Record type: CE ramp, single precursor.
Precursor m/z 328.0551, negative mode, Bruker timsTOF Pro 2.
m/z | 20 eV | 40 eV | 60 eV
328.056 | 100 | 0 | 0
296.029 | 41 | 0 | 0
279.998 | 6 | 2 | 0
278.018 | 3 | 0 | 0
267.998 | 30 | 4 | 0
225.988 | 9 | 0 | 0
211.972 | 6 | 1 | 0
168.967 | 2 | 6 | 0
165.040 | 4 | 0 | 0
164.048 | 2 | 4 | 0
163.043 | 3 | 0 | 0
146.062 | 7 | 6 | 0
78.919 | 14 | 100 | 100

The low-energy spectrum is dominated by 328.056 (C14H19BrNO3-), the high-energy spectrum by 78.919 (Br-).
What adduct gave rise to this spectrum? [M-H]-. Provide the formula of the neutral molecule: C14H20BrNO3. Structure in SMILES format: COCCC(C)(O)CNC(=O)c1ccc(Br)c(C)c1.
